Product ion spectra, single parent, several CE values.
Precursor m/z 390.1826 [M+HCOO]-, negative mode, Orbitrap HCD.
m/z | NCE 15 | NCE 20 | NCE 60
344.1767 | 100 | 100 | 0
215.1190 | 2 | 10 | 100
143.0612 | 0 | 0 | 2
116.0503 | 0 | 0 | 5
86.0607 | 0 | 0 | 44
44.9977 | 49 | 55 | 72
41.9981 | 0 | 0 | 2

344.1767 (C22H22N3O-) is most intense at low collision energy but is overtaken by 215.1190 (C13H15N2O-) at high collision energy.
Question: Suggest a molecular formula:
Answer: C22H23N3O
Question: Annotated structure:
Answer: CCCC(=O)N(Cc1cccc2[nH]ccc12)Cc1cccc2[nH]ccc12
